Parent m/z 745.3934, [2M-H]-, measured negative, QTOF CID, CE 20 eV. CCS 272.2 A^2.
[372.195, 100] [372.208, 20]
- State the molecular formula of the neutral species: C20H27N3O4
- Interpreted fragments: 372.195 C20H26N3O4-
